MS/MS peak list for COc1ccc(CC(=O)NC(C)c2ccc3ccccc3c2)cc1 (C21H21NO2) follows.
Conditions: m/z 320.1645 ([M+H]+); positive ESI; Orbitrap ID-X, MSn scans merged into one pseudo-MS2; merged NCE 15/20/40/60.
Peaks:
<peaks>
#1 74.0150: 22 <C6H2+>
#2 77.0385: 47 <C6H5+>
#3 78.0463: 151 <C6H6+>
#4 91.0541: 90 <C7H7+>
#5 95.0490: 58 <C6H7O+>
#6 98.0150: 25 <C8H2+>
#7 102.0463: 26 <C8H6+>
#8 115.0541: 148
#9 121.0647: 595 <C8H9O+>
#10 126.0463: 35 <C10H6+>
#11 127.0541: 66 <C10H7+>
#12 128.0620: 204 <C10H8+>
#13 129.0698: 110 <C10H9+>
#14 145.0647: 71 <C10H9O+>
#15 152.0620: 72 <C12H8+>
#16 153.0698: 256 <C12H9+>
#17 154.0776: 129 <C12H10+>
#18 155.0854: 1000 <C12H11+>
#19 166.0862: 446 <C9H12NO2+>
#20 320.1633: 58 <C21H22NO2+>
</peaks>
